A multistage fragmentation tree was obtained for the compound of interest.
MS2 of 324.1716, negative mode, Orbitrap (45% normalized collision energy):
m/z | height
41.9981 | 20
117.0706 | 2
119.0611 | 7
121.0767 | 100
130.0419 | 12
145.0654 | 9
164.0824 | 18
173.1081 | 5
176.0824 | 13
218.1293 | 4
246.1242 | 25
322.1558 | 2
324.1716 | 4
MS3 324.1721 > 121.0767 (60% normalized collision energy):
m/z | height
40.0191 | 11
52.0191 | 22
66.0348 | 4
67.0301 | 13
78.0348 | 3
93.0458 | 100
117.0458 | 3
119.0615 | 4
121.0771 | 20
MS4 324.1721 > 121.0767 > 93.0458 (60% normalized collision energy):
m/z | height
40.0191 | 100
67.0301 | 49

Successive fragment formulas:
C19H22N3O2- -(C12H13NO2)-> C7H9N2- -(C2H4)-> C5H5N2-
Adduct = [M-H]-
Formula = C19H23N3O2
Smiles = O=C(NCC1(C(O)c2ccccc2)CC1)c1n[nH]c2c1CCCC2
